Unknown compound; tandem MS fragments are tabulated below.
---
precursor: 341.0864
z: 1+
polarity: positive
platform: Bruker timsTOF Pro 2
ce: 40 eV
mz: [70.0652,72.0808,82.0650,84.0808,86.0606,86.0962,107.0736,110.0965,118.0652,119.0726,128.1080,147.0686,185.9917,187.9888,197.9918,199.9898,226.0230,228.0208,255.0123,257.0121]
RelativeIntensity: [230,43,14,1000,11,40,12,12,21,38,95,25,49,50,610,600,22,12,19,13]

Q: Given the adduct [M+H]+, what is the neutral mass? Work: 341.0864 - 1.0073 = 340.0791 Da.
Elemental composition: C15H21BrN2O2, +1.4 ppm, RDBE 6.
Candidate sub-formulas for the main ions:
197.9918 C8H9BrN+, loss of C7H13NO2
185.9917 C7H9BrN+, loss of C8H13NO2
128.1080 C7H14NO+, loss of C8H8BrNO
119.0726 C8H9N+, loss of C7H13BrNO2
86.0962 C5H12N+, loss of C10H10BrNO2
84.0808 C5H10N+, loss of C10H12BrNO2
72.0808 C4H10N+, loss of C11H12BrNO2
70.0652 C4H8N+, loss of C11H14BrNO2
The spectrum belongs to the C15H21BrN2O2 compound Cc1cc(Br)ccc1NC(=O)CN(CCCO)C1CC1.
